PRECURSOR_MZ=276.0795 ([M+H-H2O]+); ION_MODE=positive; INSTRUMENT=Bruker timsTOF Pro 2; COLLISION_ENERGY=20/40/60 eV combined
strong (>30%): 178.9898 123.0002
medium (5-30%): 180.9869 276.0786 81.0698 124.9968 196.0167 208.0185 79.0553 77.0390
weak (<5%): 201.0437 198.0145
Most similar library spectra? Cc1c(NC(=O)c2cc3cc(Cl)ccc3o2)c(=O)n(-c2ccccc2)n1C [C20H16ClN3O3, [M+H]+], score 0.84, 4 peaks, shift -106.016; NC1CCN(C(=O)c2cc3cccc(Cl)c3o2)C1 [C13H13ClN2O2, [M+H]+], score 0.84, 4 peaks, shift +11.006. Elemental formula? C15H16ClNO3. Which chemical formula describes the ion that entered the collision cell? C15H15ClNO2+. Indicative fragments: 77.0390 = phenyl. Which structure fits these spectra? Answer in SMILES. O=C(NCC(CO)C1CC1)c1oc2ccccc2c1Cl.
